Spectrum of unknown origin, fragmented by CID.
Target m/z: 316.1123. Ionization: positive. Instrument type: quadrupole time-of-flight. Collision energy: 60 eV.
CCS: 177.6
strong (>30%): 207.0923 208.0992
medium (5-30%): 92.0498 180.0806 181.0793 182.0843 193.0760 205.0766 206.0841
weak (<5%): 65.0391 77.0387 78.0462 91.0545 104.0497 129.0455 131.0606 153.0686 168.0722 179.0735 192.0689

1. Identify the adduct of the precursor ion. [M+H]+
2. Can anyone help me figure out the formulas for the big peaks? 208.0992 C14H12N2+, 207.0923 C14H11N2+, 206.0841 C14H10N2+, 205.0766 C14H9N2+, 193.0760 C13H9N2+, 192.0689 C13H8N2+
3. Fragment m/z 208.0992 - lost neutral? C2H6NO2S
4. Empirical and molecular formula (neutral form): C16H17N3O2S
5. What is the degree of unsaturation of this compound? 10
6. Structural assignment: Cc1cccn2cc(-c3cccc(S(=O)(=O)N(C)C)c3)nc12
